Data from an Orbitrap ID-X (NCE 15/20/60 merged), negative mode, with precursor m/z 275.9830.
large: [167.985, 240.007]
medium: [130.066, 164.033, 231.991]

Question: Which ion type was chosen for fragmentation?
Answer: [M+Cl]-
Question: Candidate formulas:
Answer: C6H6F3N3O2S (+1.3 ppm), C14H2F3N (-1.4 ppm), C9H8NO5P (-1.7 ppm), C10H8ClNO4 (-2.4 ppm), C9H8FN3S2 (-3.2 ppm); 10 CHNOPSFCl formulas within 5 ppm
Question: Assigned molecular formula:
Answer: C10H8ClNO4
Question: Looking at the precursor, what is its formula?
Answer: C10H8Cl2NO4-
Question: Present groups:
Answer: carboxylic acid, benzene ring, aryl chloride
Question: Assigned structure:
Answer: O=C(O)CCn1c(=O)oc2cc(Cl)ccc21
